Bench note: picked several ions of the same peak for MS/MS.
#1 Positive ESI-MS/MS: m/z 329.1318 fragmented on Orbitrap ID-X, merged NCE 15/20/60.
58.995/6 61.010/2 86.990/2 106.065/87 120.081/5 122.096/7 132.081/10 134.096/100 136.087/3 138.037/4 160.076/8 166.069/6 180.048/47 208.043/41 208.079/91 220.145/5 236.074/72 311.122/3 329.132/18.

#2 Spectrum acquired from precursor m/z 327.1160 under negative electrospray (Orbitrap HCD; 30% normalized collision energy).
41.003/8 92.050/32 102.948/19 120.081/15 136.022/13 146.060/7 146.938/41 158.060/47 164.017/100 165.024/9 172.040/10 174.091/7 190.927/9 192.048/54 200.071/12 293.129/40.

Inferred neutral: 328.1245 from 329.1318 as [M+H]+, 328.1233 from 327.1160 as [M-H]-
Identify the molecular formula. C18H20N2O2S. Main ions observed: from the [M+H]+ precursor, 236.074 C12H14NO2S+; 208.079 C11H14NOS+; 180.048 C9H10NOS+; 134.096 C9H12N+; 106.065 C7H8N+. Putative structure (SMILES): Cc1ccc(NC(=O)CSCC(=O)Nc2ccccc2)c(C)c1.
